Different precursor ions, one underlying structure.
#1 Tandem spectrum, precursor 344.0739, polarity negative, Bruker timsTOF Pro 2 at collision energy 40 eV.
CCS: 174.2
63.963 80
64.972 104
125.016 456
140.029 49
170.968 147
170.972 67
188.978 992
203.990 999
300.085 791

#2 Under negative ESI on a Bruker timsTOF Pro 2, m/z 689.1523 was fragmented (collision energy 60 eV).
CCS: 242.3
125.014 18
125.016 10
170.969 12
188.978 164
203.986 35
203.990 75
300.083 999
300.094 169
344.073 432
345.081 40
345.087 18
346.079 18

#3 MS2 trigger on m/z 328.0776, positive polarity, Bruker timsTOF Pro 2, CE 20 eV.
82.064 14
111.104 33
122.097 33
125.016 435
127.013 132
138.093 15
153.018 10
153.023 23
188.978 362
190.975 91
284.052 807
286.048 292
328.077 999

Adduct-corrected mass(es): 345.0812 from 344.0739 as [M-H]-; 345.0798 from 689.1523 as [2M-H]-; 345.0809 from 328.0776 as [M+H-H2O]+.
Suggest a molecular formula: C15H20ClNO4S
Annotate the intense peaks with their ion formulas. from the [M+H-H2O]+ precursor, 284.052 C13H15ClNO2S+, 188.978 C7H6ClO2S+, 125.016 C7H6Cl+, 122.097 C8H12N+, 111.104 C7H13N+
Which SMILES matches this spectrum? Cc1ccc(Cl)cc1S(=O)(=O)N1CCCC(CCC(=O)O)C1
